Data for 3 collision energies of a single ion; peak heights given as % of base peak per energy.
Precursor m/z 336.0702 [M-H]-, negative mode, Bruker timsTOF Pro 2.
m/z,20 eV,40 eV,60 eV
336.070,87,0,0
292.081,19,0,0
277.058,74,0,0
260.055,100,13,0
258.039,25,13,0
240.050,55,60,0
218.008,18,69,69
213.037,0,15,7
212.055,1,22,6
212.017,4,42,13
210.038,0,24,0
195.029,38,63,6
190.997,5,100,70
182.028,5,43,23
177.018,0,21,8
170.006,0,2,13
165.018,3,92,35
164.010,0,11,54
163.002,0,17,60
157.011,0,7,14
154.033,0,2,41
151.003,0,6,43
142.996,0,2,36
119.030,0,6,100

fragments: 292.081 C15H15FNO2S-; 260.055 C14H11FNOS-; 258.039 C14H9FNOS-; 240.050 C11H11FNO2S-; 218.008 C11H5FNOS-; 212.055 C13H10NS-; 212.017 C12H6NOS-; 195.029 C10H8FOS-
formula: C16H16FNO4S
name: (2R)-1-[4-fluoro-3-(methoxymethyl)-1-benzothiophene-2-carbonyl]pyrrolidine-2-carboxylic acid
smiles: COCc1c(C(=O)N2CCCC2C(=O)O)sc2cccc(F)c12
